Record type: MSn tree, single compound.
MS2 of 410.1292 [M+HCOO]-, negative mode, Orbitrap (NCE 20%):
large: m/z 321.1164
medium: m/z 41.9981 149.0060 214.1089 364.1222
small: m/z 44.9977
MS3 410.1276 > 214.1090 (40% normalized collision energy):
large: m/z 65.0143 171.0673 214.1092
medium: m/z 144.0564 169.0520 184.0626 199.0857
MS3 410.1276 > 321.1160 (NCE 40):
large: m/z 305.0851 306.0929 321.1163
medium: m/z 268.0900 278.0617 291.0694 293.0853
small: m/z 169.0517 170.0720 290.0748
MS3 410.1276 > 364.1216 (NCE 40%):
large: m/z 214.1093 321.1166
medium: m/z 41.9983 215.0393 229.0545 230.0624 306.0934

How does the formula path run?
C20H20N5O3S- -(C2H3NO3)-> C18H17N4S-
C20H20N5O3S- -(CH2O2)-> C19H18N5OS-
- From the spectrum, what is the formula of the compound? C19H19N5OS
- Structure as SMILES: CCc1c(C#N)c(SC(C(N)=O)c2ccccc2)nc(N(C)C)c1C#N
